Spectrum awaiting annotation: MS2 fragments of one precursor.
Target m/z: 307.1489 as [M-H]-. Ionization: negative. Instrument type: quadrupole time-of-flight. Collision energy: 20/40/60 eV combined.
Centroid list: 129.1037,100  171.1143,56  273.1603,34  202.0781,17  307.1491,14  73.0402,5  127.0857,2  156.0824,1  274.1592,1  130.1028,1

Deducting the [M-H]- adduct from the precursor gives 307.1489 + 1.0073 = 308.1562 Da.
Considering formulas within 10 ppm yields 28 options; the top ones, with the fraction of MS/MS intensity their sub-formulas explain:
C16H24N2O2S +1.1 ppm, 98%
C13H22F2N2O4 +4.6 ppm, 82%
C9H21FN8OS +6.1 ppm, 98%
C13H28N2O2S2 -9.9 ppm, 82%
Fragment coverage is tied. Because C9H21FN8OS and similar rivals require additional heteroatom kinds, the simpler C16H24N2O2S is chosen (+1.1 ppm; RDBE 6).
The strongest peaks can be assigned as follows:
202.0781 C8H14N2O2S-, loss of C8H9
171.1143 C8H15N2O2-, loss of C8H8S
129.1037 C6H13N2O-, loss of C10H10OS
73.0402 C2H5N2O-, loss of C14H18OS
The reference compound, Cc1cccc(CSCC(=O)NCC(=O)NC(C)(C)C)c1, has the formula C16H24N2O2S.
